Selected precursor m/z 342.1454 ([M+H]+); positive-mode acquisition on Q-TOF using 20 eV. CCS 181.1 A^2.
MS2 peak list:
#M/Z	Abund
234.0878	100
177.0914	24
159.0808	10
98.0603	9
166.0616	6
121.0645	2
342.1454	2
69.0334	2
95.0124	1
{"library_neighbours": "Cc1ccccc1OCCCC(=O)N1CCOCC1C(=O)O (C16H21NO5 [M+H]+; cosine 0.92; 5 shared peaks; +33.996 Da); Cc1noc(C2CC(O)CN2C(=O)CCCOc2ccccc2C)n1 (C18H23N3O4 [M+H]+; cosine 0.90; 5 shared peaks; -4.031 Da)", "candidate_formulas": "C9H21FN7O4P (+1.3 ppm), C18H19N3O4 (+1.7 ppm), C14H26F2NO2PS (-2.5 ppm), C9H18F3N9S (+6.8 ppm); 54 CHNOPSFCl formulas within 10 ppm", "formula": "C18H19N3O4", "groups": "amide; benzene ring; furan", "smiles": "Cc1ccccc1OCCCC(=O)NCc1noc(-c2ccco2)n1"}
